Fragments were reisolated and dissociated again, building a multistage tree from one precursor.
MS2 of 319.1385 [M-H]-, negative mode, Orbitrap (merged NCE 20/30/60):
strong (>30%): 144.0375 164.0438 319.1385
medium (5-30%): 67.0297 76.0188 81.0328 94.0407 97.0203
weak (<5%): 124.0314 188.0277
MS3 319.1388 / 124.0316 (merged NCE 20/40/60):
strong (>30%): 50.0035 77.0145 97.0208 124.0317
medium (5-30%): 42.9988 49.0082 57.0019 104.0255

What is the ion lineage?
C13H18F3N4O2-, minus C8H15F2NO2 gives C5H3FN3-
{"formula": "C13H19F3N4O2", "smiles": "CC1(C)CC(NC(=O)Nc2cnn(CC(F)(F)F)c2)CCO1"}
